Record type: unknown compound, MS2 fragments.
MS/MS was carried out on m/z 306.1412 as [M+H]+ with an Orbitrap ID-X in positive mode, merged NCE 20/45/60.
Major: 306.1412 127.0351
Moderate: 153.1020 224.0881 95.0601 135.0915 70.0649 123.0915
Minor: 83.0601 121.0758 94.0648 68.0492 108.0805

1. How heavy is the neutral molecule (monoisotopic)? 305.1340
2. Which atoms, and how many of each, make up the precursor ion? C16H18F2N3O+
3. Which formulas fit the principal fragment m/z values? 224.0881 C12H12F2NO+, 135.0915 C8H11N2+, 127.0351 C7H5F2+, 95.0601 C5H7N2+, 70.0649 C4H8N+
4. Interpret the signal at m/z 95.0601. C5H7N2+
5. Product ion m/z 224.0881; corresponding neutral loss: C4H6N2
6. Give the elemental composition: C16H17F2N3O
7. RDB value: 9
8. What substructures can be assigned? amide, benzene ring, pyrazole, aryl fluoride
9. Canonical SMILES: Cc1cnn(CC2CN(C(=O)Cc3ccc(F)cc3F)C2)c1
